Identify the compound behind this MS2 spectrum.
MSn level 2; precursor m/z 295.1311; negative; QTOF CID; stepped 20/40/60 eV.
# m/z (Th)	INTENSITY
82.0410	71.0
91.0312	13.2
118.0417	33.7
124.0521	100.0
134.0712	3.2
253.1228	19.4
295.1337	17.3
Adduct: [M-H]-
Neutral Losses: C2H2O (ketene) to 253.1228
Formula: C15H16N6O
Smiles: CC(=O)Nc1ccn(C2CCN(c3cccc(C#N)n3)C2)n1
